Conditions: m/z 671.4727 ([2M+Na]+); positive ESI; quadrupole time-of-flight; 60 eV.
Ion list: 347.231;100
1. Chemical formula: C18H32N2O3
